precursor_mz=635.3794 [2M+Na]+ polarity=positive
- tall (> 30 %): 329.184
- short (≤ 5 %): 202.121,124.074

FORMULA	C17H26N2O3
FRAGMENTS	329.184 C17H26N2NaO3+; 202.121 C11H17NNaO+
SMILES	COc1ccccc1CC(C)(C)NC(=O)NCC1CCCO1
NAME	1-[1-(2-methoxyphenyl)-2-methylpropan-2-yl]-3-[(oxolan-2-yl)methyl]urea
INSTRUMENT	Bruker timsTOF Pro 2
COLLISION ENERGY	60 eV
CCS	254.2
